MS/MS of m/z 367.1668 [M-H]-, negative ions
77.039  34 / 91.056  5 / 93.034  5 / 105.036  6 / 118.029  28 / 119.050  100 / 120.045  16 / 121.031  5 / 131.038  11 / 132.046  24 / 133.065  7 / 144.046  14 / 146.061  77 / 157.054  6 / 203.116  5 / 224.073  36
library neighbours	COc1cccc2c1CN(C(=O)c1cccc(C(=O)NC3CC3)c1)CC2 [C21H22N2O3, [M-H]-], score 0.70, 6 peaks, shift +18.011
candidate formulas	C21H24N2O4 (+1.3 ppm), C15H33N2O2PS2 (+5.3 ppm), C14H29FN4O2S2 (+6.7 ppm), C17H20N8O2 (+8.6 ppm); 71 CHNOPSFCl formulas within 10 ppm
formula	C21H24N2O4
precursor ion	C21H23N2O4-
fragments	224.073 C14H10NO2-; 146.061 C9H8NO-; 119.050 C8H7O-
smiles	COc1ccc(CN2CCCN(C(=O)c3cccc(C(=O)O)c3)CC2)cc1
instrument	Bruker timsTOF Pro 2
collision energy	60 eV
ccs	188.2
